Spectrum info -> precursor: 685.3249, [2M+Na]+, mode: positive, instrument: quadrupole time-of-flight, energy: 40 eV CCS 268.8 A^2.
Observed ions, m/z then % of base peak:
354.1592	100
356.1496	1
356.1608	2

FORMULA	C21H21N3O
